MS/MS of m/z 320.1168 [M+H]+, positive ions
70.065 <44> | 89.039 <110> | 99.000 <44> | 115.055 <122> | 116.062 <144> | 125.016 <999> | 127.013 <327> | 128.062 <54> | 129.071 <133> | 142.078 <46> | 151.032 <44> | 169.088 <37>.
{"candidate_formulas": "C16H18ClN3O2 (+2.4 ppm), C15H18N3O3P (+3.0 ppm), C14H22FNO2S2 (+6.0 ppm), C9H12F3N9O (-6.8 ppm), C11H16ClF2N7 (-8.9 ppm); 54 CHNOPSFCl formulas within 10 ppm", "formula": "C16H18ClN3O2", "precursor_ion": "C16H19ClN3O2+", "fragments": "142.078 C11H10+, 129.071 C10H9+, 128.062 C10H8+, 125.016 C7H6Cl+, 116.062 C9H8+, 115.055 C9H7+, 89.039 C7H5+, 70.065 C4H8N+", "smiles": "Cc1cc(NC(=O)N2CCCC2Cc2ccccc2Cl)no1", "name": "2-[(2-chlorophenyl)methyl]-N-(5-methyl-1,2-oxazol-3-yl)pyrrolidine-1-carboxamide", "instrument": "Bruker timsTOF Pro 2", "collision_energy": "60 eV", "ccs": "166.1"}
